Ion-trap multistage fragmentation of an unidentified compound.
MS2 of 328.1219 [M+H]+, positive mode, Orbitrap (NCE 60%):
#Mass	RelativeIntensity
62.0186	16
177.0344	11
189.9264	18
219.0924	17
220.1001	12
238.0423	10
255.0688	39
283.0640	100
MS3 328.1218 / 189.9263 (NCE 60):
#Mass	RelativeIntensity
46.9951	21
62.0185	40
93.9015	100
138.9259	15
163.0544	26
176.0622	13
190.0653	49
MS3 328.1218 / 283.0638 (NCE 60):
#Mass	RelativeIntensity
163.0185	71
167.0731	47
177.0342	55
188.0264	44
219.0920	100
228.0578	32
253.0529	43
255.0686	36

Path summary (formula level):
C18H19ClN3O+, minus C2H7N gives C16H12ClN2O+
Question: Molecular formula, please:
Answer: C18H18ClN3O
Question: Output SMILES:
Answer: CCNCc1cc(Nc2ccnc3cc(Cl)ccc23)ccc1O
Question: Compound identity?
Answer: desethylamodiaquine
